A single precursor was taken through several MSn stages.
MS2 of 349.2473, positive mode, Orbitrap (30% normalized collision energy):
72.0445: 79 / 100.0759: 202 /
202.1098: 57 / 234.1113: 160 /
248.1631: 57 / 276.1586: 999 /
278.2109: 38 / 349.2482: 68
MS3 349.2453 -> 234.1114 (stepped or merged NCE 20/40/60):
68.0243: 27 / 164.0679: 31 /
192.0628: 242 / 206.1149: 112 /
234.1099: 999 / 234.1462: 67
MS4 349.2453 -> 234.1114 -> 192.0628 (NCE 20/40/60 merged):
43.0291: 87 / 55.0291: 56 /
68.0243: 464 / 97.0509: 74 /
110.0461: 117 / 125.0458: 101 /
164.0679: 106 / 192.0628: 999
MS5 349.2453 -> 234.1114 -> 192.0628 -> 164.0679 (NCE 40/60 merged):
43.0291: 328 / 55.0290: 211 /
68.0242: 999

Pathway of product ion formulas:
C16H29N8O+ -(C7H17N)-> C9H12N7O+ -(C3H6)-> C6H6N7O+ -(CO)-> C5H6N7+
ADDUCT	[M+H]+
FORMULA	C16H28N8O
SMILES	CCN(CC)C(=O)CN(C#N)c1nc(NC(C)C)nc(NC(C)C)n1
NAME	2-[[4,6-bis(isopropylamino)-1,3,5-triazin-2-yl](cyano)amino]-N,N-diethylacetamide
